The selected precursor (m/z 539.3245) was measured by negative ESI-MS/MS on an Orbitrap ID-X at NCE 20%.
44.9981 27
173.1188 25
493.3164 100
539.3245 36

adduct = [M+HCOO]-
neutral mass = 494.3244
candidate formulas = C29H50O2S2 (+2.2 ppm), C24H43ClN8O (+3.0 ppm), C21H47ClN8OS (-3.9 ppm), C28H46O7 (+3.9 ppm); 41 CHNOPSFCl formulas within 5 ppm
formula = C28H46O7
neutral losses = CH2O2 (formic acid from the adduct) to 493.3164
class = Bile acids, alcohols and derivatives
np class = Terpenoids / Steroids
groups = ketone, alcohol, steroid-type tetracycle
name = Makisteron-A
smiles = CC(CC(O)C(C)(O)C1CCC2(O)C3=CC(=O)C4CC(O)C(O)CC4(C)C3CCC12C)C(C)(C)O
reported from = Taxus cuspidata, Rhaponticum carthamoides, Tinospora hainanensis and others
